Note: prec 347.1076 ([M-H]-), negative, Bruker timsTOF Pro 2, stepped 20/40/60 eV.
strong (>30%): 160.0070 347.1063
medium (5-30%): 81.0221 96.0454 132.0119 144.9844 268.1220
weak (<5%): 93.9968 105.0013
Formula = C17H20N2O4S
Smiles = CNS(=O)(=O)c1ccc(C(=O)NC2CCCCc3ccccc32)o1
